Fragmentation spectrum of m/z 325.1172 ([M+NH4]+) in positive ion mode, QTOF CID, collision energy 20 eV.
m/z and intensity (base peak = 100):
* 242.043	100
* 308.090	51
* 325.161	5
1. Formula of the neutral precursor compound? C16H12F3NO2
2. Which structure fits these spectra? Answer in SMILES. O=C1C2C3C=CC(C3)C2C(=O)N1c1cccc(C(F)(F)F)c1
